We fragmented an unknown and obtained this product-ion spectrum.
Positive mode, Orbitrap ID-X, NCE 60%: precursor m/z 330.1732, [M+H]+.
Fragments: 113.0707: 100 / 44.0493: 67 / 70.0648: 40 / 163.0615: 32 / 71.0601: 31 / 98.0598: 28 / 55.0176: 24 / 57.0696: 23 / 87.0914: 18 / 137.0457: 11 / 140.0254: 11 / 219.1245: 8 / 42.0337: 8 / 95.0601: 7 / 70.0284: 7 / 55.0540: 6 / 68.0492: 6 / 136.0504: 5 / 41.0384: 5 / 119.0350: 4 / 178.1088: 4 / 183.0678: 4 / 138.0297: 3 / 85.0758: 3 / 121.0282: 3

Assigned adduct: [M+H]+. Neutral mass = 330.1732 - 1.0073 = 329.1659 Da.
Of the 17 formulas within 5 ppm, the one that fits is C14H21F2N5O2 (-1.2 ppm, RDBE 6).
Annotated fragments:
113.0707 C5H9N2O+, loss of C9H13F2N3O
98.0598 C5H8NO+, loss of C9H14F2N4O
71.0601 C3H7N2+, loss of C11H15F2N3O2
70.0648 C4H8N+, loss of C10H14F2N4O2
44.0493 C2H6N+, loss of C12H16F2N4O2
The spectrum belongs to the C14H21F2N5O2 compound CC(C)Cn1ncc(NC(=O)N2CCNC(=O)C2C)c1C(F)F.
